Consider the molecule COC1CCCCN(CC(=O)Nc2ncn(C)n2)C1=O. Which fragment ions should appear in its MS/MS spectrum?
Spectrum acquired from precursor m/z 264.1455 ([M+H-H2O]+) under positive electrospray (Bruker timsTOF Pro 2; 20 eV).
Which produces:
Mass | rel. int. | annotation
:-: | :-: | :-:
96.0811 | 2 | C6H10N+
98.0981 | 6 | C6H12N+
128.1067 | 32 | C7H14NO+
190.0740 | 6 | C8H8N5O+
204.1255 | 15 | C10H14N5+
218.1260 | 6 | 
236.1533 | 9 | 
264.1452 | 100 | C12H18N5O2+
CCS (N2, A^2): 157.3
